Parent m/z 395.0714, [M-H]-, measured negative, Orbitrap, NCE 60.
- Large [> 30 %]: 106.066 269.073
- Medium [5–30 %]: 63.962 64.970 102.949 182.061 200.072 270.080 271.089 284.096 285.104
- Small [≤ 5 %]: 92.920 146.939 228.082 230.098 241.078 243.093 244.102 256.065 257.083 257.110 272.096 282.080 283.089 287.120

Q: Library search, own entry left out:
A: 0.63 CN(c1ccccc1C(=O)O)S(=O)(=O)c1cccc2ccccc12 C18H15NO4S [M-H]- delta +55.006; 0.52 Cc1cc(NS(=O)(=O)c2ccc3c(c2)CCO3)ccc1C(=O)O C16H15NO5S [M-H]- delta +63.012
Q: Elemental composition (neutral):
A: C20H16N2O5S
Q: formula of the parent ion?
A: C20H15N2O5S-
Q: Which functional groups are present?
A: carboxylic acid; lactam; aniline nitrogen; sulfonamide; benzene ring
Q: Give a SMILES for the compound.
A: CN1C(=O)c2cccc3c(S(=O)(=O)N(C)c4ccccc4C(=O)O)ccc1c23
